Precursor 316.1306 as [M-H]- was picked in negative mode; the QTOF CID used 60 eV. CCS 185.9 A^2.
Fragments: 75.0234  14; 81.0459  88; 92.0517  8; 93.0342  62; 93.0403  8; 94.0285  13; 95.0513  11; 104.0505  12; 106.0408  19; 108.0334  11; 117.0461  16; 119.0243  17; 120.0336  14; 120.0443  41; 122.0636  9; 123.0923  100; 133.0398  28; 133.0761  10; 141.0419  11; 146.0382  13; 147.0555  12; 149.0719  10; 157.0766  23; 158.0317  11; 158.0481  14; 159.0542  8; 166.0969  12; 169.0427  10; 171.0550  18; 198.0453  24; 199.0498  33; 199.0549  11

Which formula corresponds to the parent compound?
C16H19N3O4
Q: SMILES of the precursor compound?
CCCn1ncc(C(=O)N2CCc3occc3C2C(=O)O)c1C
